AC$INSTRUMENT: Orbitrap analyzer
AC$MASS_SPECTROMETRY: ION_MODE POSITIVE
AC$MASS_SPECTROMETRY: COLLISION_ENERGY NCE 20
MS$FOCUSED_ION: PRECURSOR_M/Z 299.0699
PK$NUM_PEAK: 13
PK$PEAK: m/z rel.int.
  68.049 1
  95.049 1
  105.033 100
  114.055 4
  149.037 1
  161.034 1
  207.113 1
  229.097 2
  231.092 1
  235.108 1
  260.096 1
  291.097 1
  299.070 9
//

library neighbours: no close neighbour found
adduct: [M+H]+
formula: C12H14N2O5S
fragments: 105.033 C7H5O+
groups: carboxylic acid; amide; sulfonamide; benzene ring
smiles: O=C(O)CNS(=O)(=O)C1CN(C(=O)c2ccccc2)C1
